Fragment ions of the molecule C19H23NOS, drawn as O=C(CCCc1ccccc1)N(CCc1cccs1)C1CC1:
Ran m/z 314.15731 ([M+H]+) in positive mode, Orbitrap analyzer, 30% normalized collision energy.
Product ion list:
large, above 30% of base peak: 70.06478 [C4H8N+] 111.02599 [C6H7S+] 147.08023 [C10H11O+] 168.08412 [C9H14NS+]. medium, 5-30%: 58.06485 [C3H8N+] 91.05391 [C7H7+] 129.06964 [C10H9+].
